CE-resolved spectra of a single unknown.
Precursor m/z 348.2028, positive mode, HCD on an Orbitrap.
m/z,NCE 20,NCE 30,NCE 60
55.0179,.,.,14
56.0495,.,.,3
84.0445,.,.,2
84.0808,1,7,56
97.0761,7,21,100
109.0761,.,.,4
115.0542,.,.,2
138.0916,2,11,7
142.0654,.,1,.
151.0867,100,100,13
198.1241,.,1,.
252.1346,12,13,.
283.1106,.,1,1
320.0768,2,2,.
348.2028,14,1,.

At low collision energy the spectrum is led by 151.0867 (C8H11N2O+); at high energy, 97.0761 (C5H9N2+) takes over.
ADDUCT	[M+H]+
FRAGMENTS	252.1346 C12H18N3O3+; 151.0867 C8H11N2O+; 138.0916 C8H12NO+; 97.0761 C5H9N2+; 84.0808 C5H10N+; 55.0179 C3H3O+
FORMULA	C17H25N5O3
SMILES	n1c(C)cc(C)n1CCC(=O)N1CCCC(OCc2nc(C)no2)C1
NAME	3-(3,5-DIMETHYL-1H-PYRAZOL-1-YL)-1-{3-[(3-METHYL-1,2,4-OXADIAZOL-5-YL)METHOXY]PIPERIDIN-1-YL}PROPAN-1-ONE
